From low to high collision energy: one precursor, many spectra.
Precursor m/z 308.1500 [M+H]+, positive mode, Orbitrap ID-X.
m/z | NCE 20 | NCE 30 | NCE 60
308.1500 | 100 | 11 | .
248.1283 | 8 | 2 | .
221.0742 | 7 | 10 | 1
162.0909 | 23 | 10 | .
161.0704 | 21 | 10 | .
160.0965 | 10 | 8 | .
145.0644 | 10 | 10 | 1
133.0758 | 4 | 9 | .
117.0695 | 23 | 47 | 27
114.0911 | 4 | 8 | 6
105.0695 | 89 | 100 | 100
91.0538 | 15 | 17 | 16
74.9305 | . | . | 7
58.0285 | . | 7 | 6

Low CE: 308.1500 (C17H18N5O+) most intense. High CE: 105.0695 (C8H9+) most intense.
{"formula": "C17H17N5O", "smiles": "CC(NC(=O)Cn1nnc(-c2ccccc2)n1)c1ccccc1", "name": "N-(1-phenylethyl)-2-(5-phenyl-2H-tetraazol-2-yl)acetamide"}
